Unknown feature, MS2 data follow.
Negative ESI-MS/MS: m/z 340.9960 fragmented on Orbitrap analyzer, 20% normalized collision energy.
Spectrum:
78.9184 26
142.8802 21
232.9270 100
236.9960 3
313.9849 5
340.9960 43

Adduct [M-H]- -> M = 340.9960 + 1.0073 = 342.0033 Da
Allowing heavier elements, C13H15BrN2O2S fits at -1.4 ppm (RDBE 7).
Consistent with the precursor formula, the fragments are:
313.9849 C12H13BrNO2S-, loss of hydrogen cyanide (CHN)
232.9270 C7H6BrO2S-, loss of C6H8N2
78.9184 Br-, loss of C13H14N2O2S; bromide
Fragment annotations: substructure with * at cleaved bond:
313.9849 *C1(NS(=O)(=O)c2cccc(C)c2Br)CC1(C)C
232.9270 *S(=O)(=O)c1cccc(C)c1Br
Solution: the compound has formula C13H15BrN2O2S and SMILES CC1(C)CC1(C#N)NS(=O)(=O)c1cccc(C)c1Br.
